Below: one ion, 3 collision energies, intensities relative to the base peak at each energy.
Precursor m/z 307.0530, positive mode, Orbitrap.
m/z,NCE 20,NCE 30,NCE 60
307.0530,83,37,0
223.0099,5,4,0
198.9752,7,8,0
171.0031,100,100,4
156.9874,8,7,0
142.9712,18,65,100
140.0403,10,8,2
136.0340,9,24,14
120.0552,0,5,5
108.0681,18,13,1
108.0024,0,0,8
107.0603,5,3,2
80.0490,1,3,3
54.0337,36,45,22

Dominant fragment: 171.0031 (C8H8ClS+) at low energy, 142.9712 (C6H4ClS+) at high energy.
Selected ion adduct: [M+H]+
Identify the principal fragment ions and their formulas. 171.0031 C8H8ClS+, 142.9712 C6H4ClS+, 136.0340 C8H8S+
Give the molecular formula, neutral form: C12H11ClN6S
Structure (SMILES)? Clc1ccc(SCCNc2ccc3nnnn3n2)cc1
